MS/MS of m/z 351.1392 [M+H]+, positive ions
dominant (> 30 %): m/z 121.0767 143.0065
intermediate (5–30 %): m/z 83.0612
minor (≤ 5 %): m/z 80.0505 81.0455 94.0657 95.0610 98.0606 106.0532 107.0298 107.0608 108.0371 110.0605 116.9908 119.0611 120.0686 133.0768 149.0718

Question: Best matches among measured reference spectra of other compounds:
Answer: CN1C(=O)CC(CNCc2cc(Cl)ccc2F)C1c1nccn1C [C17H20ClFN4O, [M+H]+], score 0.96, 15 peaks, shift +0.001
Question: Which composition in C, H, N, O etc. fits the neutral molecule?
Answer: C17H20ClFN4O
Question: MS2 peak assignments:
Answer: 149.0718 C8H9N2O+; 143.0065 C7H5ClF+; 107.0298 C7H4F+; 98.0606 C5H8NO+; 83.0612 C4H7N2+
Question: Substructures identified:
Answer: lactam; secondary amine; benzene ring; imidazole; aryl fluoride; aryl chloride
Question: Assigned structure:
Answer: CN1C(=O)CC(CNCc2cc(F)cc(Cl)c2)C1c1nccn1C
Question: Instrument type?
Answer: Bruker timsTOF Pro 2
Question: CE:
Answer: 60 eV
Question: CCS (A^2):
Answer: 178.2
